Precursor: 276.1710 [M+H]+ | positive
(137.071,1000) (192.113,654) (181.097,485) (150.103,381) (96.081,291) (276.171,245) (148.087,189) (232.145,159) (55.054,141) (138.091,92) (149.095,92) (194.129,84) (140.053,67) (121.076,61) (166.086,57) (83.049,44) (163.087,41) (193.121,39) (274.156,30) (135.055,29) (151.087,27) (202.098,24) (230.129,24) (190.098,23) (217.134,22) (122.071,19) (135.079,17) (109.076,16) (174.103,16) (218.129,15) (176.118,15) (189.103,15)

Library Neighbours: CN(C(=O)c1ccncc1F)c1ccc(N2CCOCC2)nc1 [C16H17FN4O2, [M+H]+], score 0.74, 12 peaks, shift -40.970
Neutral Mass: 275.1634
Formula: C15H21N3O2
Smiles: CN(C(=O)CC1CC1)c1ccc(N2CCOCC2)nc1
Instrument: Orbitrap ID-X
Collision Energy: NCE 45
